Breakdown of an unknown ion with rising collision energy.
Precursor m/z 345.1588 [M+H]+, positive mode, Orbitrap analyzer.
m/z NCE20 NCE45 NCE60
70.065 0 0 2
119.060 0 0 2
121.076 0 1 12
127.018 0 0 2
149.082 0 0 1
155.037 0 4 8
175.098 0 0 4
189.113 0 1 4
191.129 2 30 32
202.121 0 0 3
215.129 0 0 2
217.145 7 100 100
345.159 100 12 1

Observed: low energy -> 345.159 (C17H22ClN6+) base peak; high energy -> 217.145 (C12H17N4+) base peak.
Question: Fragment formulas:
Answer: 217.145 C12H17N4+, 191.129 C10H15N4+, 121.076 C7H9N2+
Question: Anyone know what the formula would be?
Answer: C17H21ClN6
Question: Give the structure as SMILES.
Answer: C1CCCN1c1cc(N2CCN(c3ccncc3Cl)CC2)ncn1
Question: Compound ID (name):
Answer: 4-[4-(3-CHLOROPYRIDIN-4-YL)PIPERAZIN-1-YL]-6-(PYRROLIDIN-1-YL)PYRIMIDINE
